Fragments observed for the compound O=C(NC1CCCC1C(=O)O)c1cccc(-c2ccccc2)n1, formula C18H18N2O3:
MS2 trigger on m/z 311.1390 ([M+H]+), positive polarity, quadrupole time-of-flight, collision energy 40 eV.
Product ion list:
65.0386 3
67.0542 12
95.0496 100
127.0542 9
128.0512 6
154.0657 99
181.0763 17
